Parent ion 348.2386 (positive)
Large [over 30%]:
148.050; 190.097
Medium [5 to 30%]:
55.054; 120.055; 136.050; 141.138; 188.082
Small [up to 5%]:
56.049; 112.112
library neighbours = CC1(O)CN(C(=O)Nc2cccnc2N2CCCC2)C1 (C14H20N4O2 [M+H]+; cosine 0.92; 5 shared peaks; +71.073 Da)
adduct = [M+H]+
candidate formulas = C13H30ClN9 (+0.2 ppm), C18H37NOS2 (-1.0 ppm), C17H33NO6 (+1.5 ppm), C18H29N5O2 (-2.3 ppm), C16H28F3N5 (+4.7 ppm); 6 CHNOPSFCl formulas within 5 ppm
formula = C18H29N5O2
fragments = 190.097 C10H12N3O+, 148.050 C7H6N3O+, 136.050 C6H6N3O+
smiles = CC(C)(O)CN1CCN(C(=O)Nc2cccnc2N2CCCC2)CC1
instrument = Orbitrap ID-X
collision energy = NCE 60%
